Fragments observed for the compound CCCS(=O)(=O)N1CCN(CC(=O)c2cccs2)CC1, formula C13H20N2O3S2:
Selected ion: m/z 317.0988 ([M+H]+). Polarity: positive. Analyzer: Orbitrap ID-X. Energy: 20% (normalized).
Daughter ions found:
317.0986 100 C13H21N2O3S2+
205.1004 20 C8H17N2O2S+
99.0915 16 C5H11N2+
210.0822 3 C10H14N2OS+
125.0054 3 C6H5OS+
109.0646 2
211.0897 2 C10H15N2OS+
